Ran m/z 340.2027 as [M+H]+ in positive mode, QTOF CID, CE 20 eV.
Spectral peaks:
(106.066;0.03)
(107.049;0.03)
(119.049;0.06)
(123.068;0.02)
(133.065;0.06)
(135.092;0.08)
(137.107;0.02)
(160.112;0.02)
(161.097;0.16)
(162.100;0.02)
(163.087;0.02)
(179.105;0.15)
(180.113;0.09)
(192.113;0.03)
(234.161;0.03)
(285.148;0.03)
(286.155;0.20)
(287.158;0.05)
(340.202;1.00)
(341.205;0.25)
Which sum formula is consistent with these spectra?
C20H25N3O2
2D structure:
CC(c1ccncc1)N(C)C(=O)NCc1ccccc1OCC1CC1
